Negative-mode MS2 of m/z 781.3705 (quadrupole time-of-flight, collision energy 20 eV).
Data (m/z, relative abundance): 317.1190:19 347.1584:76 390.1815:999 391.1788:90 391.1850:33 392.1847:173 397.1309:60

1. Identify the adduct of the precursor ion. [2M-H]-
2. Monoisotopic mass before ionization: 391.1896
3. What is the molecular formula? C23H25N3O3
4. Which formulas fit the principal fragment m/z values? 390.1815 C23H24N3O3-
5. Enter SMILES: Cc1c(C(=O)O)cnn1C1CCN(C(=O)CCc2ccc3ccccc3c2)CC1
6. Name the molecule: 5-methyl-1-{1-[3-(naphthalen-2-yl)propanoyl]piperidin-4-yl}-1H-pyrazole-4-carboxylic acid
